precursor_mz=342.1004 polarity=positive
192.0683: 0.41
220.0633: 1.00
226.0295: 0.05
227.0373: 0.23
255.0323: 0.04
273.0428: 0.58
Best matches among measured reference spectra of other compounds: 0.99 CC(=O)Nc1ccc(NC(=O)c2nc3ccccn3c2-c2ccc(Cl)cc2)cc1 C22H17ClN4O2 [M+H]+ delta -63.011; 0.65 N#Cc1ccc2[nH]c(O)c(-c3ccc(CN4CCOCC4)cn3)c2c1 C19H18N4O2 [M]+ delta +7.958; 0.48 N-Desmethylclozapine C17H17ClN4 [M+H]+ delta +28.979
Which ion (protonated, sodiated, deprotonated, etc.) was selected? [M+H]+
Possible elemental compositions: C18H16ClN3O2 (+0.1 ppm), C16H12FN5O3 (+2.1 ppm), C16H15N5O2S (-4.5 ppm); 36 CHNOPSFCl formulas within 5 ppm
What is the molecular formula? C18H16ClN3O2
Substructures: amide, benzene ring, pyridine, morpholine, imidazole, aryl chloride
Structure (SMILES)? O=C(c1nc2ccccn2c1-c1ccc(Cl)cc1)N1CCOCC1
Name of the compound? 4-[3-(4-CHLOROPHENYL)IMIDAZO[1,2-A]PYRIDINE-2-CARBONYL]MORPHOLINE
MS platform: Orbitrap ID-X
CE: NCE 60
